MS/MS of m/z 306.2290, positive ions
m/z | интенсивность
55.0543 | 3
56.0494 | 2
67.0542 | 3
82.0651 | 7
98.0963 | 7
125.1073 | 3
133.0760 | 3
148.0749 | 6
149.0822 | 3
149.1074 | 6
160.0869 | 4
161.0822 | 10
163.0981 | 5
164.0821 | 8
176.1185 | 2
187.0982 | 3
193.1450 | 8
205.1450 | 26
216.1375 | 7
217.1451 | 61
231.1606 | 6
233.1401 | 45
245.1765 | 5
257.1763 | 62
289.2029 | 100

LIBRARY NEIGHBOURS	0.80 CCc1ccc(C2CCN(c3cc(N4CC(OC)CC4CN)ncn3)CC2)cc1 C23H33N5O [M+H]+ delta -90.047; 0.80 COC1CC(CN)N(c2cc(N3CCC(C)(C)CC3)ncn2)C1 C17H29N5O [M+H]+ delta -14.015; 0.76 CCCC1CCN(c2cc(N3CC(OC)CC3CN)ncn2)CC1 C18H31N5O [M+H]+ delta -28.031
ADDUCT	[M+H]+
NEUTRAL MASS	305.2216
CANDIDATE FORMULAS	C16H27N5O (+0.5 ppm), C16H35NS2 (+2.1 ppm), C13H28FN5O2 (-3.2 ppm); 5 CHNOPSFCl formulas within 5 ppm
FORMULA	C16H27N5O
FRAGMENTS	289.2029 C16H25N4O+, 257.1763 C15H21N4+, 233.1401 C12H17N4O+, 217.1451 C12H17N4+, 205.1450 C11H17N4+
SMILES	COC1CC(CN)N(c2cc(N3CCC(C)CC3)ncn2)C1
INSTRUMENT	Orbitrap ID-X
COLLISION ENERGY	60% (normalized)
